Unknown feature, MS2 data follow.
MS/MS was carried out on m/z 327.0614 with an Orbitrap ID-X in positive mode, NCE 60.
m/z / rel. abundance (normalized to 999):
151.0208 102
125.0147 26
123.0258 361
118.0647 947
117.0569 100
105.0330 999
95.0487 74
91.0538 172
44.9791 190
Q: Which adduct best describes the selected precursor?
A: [M+H]+
Q: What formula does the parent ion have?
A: C17H15N2OS2+
Q: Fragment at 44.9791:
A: CHS+
Q: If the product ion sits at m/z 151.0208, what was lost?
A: C9H8N2S
Q: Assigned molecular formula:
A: C17H14N2OS2
Q: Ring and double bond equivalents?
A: 12
Q: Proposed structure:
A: Cc1ccccc1-c1nsc(SCC(=O)c2ccccc2)n1
